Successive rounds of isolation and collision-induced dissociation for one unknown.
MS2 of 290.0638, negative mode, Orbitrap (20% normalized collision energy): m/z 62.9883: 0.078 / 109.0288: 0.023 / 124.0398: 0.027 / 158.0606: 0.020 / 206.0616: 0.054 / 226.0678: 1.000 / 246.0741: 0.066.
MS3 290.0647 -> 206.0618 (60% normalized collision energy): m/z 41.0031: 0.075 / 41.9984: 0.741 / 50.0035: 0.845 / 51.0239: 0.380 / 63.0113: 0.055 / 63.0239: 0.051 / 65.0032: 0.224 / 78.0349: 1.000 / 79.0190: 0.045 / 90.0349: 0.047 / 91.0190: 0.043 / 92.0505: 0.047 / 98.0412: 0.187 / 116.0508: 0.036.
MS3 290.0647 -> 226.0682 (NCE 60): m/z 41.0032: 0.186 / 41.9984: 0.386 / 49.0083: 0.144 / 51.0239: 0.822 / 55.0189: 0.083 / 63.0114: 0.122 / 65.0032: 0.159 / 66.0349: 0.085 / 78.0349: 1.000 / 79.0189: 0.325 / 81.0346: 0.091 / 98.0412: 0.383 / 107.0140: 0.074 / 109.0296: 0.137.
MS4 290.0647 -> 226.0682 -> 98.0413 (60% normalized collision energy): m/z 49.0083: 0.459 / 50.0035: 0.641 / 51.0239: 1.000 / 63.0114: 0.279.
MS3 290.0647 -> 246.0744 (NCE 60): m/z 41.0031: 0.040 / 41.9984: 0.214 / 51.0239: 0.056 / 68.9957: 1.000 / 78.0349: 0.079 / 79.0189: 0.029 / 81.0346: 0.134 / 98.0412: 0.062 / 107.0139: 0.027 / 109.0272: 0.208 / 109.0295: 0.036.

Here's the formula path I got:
C12H11F3NO4- -(CH2F2O2)-> C11H9FNO2-
C12H11F3NO4- -(CHFO2)-> C11H10F2NO2-
C12H11F3NO4- -(CO2)-> C11H11F3NO2-
adduct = [M-H]-
formula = C12H12F3NO4
name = 1-(5-methylfuran-2-carbonyl)-3-(trifluoromethyl)pyrrolidine-3-carboxylic acid
smiles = Cc1ccc(C(=O)N2CCC(C(=O)O)(C(F)(F)F)C2)o1
